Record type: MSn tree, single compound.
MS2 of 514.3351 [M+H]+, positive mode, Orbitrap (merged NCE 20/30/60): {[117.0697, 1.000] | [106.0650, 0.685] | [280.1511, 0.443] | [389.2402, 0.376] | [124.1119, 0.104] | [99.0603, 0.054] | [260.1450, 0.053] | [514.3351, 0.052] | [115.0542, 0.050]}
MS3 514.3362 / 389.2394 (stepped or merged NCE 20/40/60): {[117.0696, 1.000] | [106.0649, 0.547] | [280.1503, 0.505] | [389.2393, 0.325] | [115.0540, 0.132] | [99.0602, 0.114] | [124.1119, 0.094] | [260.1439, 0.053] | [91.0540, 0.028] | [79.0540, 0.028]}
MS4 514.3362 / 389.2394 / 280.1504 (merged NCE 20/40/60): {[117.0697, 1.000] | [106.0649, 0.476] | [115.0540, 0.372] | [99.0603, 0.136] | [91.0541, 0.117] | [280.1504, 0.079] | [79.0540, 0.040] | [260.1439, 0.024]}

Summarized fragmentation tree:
C29H42F2N5O+, minus C6H11N3 gives C23H31F2N2O+, minus C7H11N gives C16H20F2NO+
formula	C29H41F2N5O
name	Maraviroc
smiles	Cc1nnc(C(C)C)n1C1CC2CCC(C1)N2CCC(NC(=O)C1CCC(F)(F)CC1)c1ccccc1
